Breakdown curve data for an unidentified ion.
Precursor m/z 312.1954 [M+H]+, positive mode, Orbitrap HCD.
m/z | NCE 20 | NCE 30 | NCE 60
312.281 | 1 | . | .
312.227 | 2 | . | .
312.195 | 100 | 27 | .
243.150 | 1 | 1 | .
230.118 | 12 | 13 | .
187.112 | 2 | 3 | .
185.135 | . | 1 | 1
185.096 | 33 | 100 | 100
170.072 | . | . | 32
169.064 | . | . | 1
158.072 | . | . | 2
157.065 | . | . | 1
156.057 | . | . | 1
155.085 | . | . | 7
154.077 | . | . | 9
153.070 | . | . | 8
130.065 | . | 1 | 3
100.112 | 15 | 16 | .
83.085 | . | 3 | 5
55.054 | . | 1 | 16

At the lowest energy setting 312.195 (C20H26NO2+) is the base peak; at the highest, 185.096 (C13H13O+) is.
Question: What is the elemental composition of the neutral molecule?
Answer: C20H25NO2
Question: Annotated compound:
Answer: N-cyclohexyl-2-(6-methoxy-2-naphthyl)propanamide
Question: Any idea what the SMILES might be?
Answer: COc1ccc2cc(C(C)C(=O)NC3CCCCC3)ccc2c1
